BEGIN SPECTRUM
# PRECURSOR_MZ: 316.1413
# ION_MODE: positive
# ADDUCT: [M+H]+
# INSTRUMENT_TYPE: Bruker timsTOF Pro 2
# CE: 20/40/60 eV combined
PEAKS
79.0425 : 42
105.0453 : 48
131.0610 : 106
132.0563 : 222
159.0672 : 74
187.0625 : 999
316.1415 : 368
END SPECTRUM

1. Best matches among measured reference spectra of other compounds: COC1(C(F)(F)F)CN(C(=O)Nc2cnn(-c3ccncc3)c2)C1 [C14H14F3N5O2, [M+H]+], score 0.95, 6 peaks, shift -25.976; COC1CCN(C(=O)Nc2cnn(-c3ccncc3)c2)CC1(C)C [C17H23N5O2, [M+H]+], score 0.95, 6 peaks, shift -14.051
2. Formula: C15H17N5O3
3. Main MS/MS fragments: 187.0625 C9H7N4O+; 159.0672 C8H7N4+; 105.0453 C6H5N2+; 79.0425 C5H5N+
4. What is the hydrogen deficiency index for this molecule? 10
5. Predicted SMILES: O=C(O)C1CCCN(C(=O)Nc2cnn(-c3ccncc3)c2)C1
